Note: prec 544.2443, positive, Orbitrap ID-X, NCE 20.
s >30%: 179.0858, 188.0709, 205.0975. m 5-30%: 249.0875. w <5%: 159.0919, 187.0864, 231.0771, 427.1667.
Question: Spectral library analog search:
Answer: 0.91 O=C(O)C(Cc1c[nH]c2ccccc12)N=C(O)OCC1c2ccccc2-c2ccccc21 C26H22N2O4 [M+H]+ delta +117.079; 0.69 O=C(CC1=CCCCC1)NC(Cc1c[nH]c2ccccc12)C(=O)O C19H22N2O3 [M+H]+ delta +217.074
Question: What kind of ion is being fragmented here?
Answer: [M+NH4]+
Question: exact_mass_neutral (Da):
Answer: 526.2104
Question: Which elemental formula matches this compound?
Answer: C31H30N2O6
Question: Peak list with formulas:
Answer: 427.1667 C26H23N2O4+; 249.0875 C12H13N2O4+; 231.0771 C12H11N2O3+; 205.0975 C11H13N2O2+; 188.0709 C11H10NO2+; 187.0864 C11H11N2O+; 179.0858 C14H11+; 159.0919 C10H11N2+
Question: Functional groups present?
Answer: carboxylic acid, carbamate, benzene ring, indole
Question: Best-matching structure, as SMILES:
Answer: CC(C)(C)OC(=O)n1cc(CC(NC(=O)OCC2c3ccccc3-c3ccccc32)C(=O)O)c2ccccc21
Question: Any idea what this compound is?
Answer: Fmoc-D-Trp(Boc)-OH
